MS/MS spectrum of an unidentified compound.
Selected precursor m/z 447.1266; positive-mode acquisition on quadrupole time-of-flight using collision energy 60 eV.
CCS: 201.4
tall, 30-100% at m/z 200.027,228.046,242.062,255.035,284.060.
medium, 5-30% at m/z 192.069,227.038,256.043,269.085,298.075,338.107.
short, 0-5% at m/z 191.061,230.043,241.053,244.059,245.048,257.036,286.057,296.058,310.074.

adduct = [M+H]+
formula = C21H23ClN4O3S
smiles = CS(=O)(=O)NCC1CCCN(C(=O)c2ccc3ncn(-c4ccc(Cl)cc4)c3c2)C1
